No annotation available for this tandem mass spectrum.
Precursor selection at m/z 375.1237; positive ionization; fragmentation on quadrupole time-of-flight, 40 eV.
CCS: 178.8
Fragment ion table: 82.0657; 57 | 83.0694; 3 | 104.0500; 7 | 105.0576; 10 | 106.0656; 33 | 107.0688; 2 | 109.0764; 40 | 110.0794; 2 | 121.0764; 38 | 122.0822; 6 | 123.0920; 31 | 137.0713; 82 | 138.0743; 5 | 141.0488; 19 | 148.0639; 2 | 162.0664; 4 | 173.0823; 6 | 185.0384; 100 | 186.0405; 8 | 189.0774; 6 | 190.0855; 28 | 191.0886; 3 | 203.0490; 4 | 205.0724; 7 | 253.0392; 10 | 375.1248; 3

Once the [M+H]+ adduct is accounted for, M = 375.1237 - 1.0073 = 374.1164 Da.
Accurate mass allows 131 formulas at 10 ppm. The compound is C16H18N6O3S (+0.8 ppm, 11 rings plus double bonds).
Taking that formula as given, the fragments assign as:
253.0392 C9H9N4O3S+, loss of C7H10N2
141.0488 C6H9N2S+, loss of C10H10N4O3
123.0920 C7H11N2+, loss of C9H8N4O3S
121.0764 C7H9N2+, loss of C9H10N4O3S
109.0764 C6H9N2+, loss of C10H10N4O3S
106.0656 C7H8N+, loss of C9H11N5O3S
105.0576 C7H7N+, loss of C9H12N5O3S
So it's Cc1c(NS(=O)(=O)c2cn3c(n2)CCCC3)cccc1-n1cn[nH]c1=O, which fits C16H18N6O3S.
Exact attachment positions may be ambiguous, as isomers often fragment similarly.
